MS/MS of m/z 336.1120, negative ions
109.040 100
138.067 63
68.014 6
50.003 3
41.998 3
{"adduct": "[M+Cl]-", "candidate_formulas": "C16H19N3O3 (-0.1 ppm), C11H20ClN7O (+2.7 ppm), C9H25ClN5O2P (-2.8 ppm), C10H20N7O2P (+3.3 ppm), C13H20FN3O4 (-3.9 ppm); 15 CHNOPSFCl formulas within 5 ppm", "formula": "C16H19N3O3", "precursor_ion": "C16H19ClN3O3-", "fragments": "138.067 C6H8N3O-, 109.040 C5H5N2O-, 68.014 C3H2NO-", "smiles": "CCc1onc(C)c1NC(=O)N1CCc2ccc(O)cc2C1", "instrument": "Orbitrap ID-X", "collision_energy": "60% (normalized)"}
